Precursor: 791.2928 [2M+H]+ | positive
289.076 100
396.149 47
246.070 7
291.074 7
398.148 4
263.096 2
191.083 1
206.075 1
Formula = C20H21N5O2S
Fragments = 246.070 C12H12N3OS+
Smiles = c1(SCC(=O)NC(=O)NCc2ccccc2)nnc(-c2ccccc2)n1CC
Instrument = Bruker timsTOF Pro 2
Collision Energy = 20/40/60 eV combined
Ccs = 263.7
